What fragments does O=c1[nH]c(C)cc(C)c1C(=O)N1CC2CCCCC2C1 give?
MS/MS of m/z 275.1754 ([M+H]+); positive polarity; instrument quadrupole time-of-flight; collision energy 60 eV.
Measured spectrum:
94.0658 999 C6H8N+
150.0555 534 C8H8NO2+
93.0580 230 C6H7N+
77.0386 158 C6H5+
126.1283 121 C8H16N+
78.0342 74 C5H4N+
67.0544 73 C5H7+
122.0614 37 C7H8NO+
